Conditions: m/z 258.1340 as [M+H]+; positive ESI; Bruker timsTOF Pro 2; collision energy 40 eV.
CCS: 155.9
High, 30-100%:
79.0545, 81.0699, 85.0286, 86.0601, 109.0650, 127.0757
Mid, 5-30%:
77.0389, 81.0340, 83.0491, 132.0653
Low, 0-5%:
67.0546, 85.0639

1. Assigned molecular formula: C12H19NO5
2. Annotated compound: 4-[3-(oxolan-2-yl)propanoyl]morpholine-3-carboxylic acid
3. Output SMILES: O=C(O)C1COCCN1C(=O)CCC1CCCO1
